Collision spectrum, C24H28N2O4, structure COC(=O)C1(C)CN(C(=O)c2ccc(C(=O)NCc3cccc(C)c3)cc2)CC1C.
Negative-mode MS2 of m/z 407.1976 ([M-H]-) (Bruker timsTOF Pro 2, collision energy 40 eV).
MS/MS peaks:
260.1271 : 100%
202.1235 : 32%
246.1140 : 9%
407.1945 : 8%
201.1168 : 8%
120.0440 : 4%
94.0664 : 4%
231.1227 : 3%
230.1144 : 3%
